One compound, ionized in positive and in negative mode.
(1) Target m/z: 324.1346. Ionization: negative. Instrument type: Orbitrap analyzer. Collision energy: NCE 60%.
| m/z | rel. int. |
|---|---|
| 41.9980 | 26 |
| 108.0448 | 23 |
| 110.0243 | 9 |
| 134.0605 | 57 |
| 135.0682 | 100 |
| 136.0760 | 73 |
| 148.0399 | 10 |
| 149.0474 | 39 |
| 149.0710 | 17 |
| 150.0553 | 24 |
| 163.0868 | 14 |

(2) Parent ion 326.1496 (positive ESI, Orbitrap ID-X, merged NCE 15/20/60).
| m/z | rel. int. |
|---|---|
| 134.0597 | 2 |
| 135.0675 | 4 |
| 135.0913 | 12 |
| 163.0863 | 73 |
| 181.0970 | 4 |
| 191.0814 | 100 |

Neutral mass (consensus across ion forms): 325.1419 from 324.1346 as [M-H]-; 325.1423 from 326.1496 as [M+H]+
1. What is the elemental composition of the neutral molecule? C18H19N3O3
2. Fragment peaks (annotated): from the [M-H]- precursor, 149.0474 C8H7NO2-; 136.0760 C8H10NO-; 135.0682 C8H9NO-; 134.0605 C8H8NO-; 41.9980 CNO-
3. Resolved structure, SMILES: CC(=O)c1ccc(NC(=O)Cn2nc3c(cc2=O)CCCC3)cc1
